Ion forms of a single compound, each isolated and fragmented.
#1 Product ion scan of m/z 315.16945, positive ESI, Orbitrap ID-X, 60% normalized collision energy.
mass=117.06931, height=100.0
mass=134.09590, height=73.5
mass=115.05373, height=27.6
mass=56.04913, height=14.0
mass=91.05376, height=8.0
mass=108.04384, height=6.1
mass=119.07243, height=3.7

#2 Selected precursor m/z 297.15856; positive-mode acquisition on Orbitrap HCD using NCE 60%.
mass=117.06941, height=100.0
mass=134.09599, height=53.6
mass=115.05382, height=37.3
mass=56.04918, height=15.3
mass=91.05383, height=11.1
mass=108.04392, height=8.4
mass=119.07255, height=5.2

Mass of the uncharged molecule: 314.1622 from 315.16945 as [M+H]+, 314.1618 from 297.15856 as [M+H-H2O]+.
Q: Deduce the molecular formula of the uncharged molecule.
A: C18H22N2O3
Q: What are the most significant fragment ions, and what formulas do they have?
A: from the [M+H-H2O]+ precursor, 134.09599 C9H12N+, 117.06941 C9H9+, 115.05382 C9H7+, 91.05383 C7H7+, 56.04918 C3H6N+
Q: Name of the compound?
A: 1-(4-ethoxyphenyl)-3-(2-hydroxy-2-phenylpropyl)urea
Q: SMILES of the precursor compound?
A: CCOc1ccc(NC(=O)NCC(C)(O)c2ccccc2)cc1
